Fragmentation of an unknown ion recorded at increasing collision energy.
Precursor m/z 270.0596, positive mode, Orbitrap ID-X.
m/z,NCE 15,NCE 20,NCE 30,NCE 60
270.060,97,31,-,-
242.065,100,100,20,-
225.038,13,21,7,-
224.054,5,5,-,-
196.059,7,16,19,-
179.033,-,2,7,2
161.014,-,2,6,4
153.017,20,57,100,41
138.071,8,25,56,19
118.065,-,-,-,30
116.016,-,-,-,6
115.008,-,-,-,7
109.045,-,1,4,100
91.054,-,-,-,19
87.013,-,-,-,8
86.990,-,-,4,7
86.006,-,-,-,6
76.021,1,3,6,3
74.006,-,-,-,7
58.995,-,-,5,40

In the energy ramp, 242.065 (C11H13FNO2S+) starts as the base peak and 109.045 (C7H6F+) ends as it.
{"adduct": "[M+H]+", "fragments": "242.065 C11H13FNO2S+, 225.038 C11H10FO2S+, 196.059 C10H11FNS+, 153.017 C8H6FS+, 138.071 C8H9FN+, 118.065 C8H8N+, 109.045 C7H6F+, 91.054 C7H7+", "formula": "C12H12FNO3S", "smiles": "O=C(O)C1CSC(Cc2ccccc2F)C(=O)N1"}
